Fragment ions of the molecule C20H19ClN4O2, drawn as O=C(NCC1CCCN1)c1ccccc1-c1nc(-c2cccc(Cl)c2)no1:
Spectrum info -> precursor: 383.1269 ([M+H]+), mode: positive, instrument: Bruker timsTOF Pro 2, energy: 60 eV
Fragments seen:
high, 30-100%: 102.0350 [C7H4N+] / 104.0268 / 111.0005 [C6H4Cl+] / 130.0311 [C8H4NO+] / 283.0276 [C15H8ClN2O2+]
mid, 5-30%: 74.0166 [C6H2+] / 75.0243 [C6H3+] / 84.0821 [C5H10N+] / 90.0351 [C6H4N+] / 160.0400 / 171.0563 / 192.0691 [C13H8N2+] / 213.1030 / 220.0638 / 255.0328 [C14H8ClN2O+]
low, 0-5%: 173.0355 [C9H5N2O2+]
Ion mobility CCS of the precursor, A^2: 184.8
